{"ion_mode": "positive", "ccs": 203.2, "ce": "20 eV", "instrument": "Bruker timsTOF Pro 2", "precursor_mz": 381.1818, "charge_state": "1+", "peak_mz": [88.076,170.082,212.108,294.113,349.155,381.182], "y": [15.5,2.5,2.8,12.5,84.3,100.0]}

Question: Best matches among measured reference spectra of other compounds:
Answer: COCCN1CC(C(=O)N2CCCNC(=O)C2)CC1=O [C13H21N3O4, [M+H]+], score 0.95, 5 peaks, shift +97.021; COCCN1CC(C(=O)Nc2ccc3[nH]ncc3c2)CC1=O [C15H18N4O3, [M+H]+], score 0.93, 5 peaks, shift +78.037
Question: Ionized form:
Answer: [M+H]+
Question: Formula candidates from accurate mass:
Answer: C17H27F3N2O2S (0.0 ppm), C12H25FN8O3S (-2.4 ppm), C22H24N2O4 (+2.4 ppm), C13H23F3N8S (+7.0 ppm), C11H28Cl2F2N8 (-9.7 ppm); 84 CHNOPSFCl formulas within 10 ppm
Question: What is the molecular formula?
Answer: C22H24N2O4
Question: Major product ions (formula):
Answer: 349.155 C21H21N2O3+, 294.113 C18H16NO3+, 88.076 C4H10NO+
Question: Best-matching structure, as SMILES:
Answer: O=C(Nc1cccc(-c2ccc3c(c2)CCO3)c1)C1CC(=O)N(CCOC)C1
